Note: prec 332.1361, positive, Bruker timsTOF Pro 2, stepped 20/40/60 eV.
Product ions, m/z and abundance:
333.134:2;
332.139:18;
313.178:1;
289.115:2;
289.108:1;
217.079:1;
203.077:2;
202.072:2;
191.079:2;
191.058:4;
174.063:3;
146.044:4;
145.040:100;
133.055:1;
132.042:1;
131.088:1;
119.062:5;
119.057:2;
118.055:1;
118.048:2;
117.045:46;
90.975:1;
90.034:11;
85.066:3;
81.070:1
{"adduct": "[M+H]+", "formula": "C15H17N5O4", "smiles": "O=C(O)CN(C(=O)c1ccc(-n2cnnn2)cc1)C1CCOCC1"}
